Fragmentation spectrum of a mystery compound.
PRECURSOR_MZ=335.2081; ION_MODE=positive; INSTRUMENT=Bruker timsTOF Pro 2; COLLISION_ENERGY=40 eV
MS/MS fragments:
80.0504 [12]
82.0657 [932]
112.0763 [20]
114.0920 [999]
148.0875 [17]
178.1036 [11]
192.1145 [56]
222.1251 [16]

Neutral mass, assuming [M+H]+: 335.2081 - 1.0073 = 334.2008 Da.
20 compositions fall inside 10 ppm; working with C17H26N4O3 (+1.0 ppm; RDBE 7).
The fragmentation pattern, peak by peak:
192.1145 C10H14N3O+, loss of C7H13NO2
114.0920 C6H12NO+, loss of C11H15N3O2
82.0657 C5H8N+, loss of C12H19N3O3
Bond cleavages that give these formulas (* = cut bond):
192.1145 *NCc1ccnc(N2CCOCC2)c1
114.0920 *C1CC(OC)CN1C
82.0657 *C1CC(*)N(C)C1
We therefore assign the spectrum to COC1CC(C(=O)NCc2ccnc(N3CCOCC3)c2)N(C)C1, a compound of formula C17H26N4O3.
